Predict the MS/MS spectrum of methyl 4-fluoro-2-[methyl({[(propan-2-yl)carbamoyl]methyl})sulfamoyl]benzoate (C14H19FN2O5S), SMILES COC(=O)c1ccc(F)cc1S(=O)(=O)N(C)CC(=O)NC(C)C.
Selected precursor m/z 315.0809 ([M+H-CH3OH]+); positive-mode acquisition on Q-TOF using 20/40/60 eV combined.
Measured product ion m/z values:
Peak m/z       rel_int (%)    label
--------------------------------------------
72.0807        21             C4H10N+
83.0289        28
100.0759       82             C5H10NO+
139.0196       16             C7H4FO2+
148.0308       24
183.9877       10             C7H3FNO2S+
201.9978       64             C7H5FNO3S+
202.9812       33             C7H4FO4S+
244.0439       100            C10H11FNO3S+
246.0232       34             C9H9FNO4S+
273.0341       96             C10H10FN2O4S+
315.0810       29             C13H16FN2O4S+
CCS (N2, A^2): 163.6
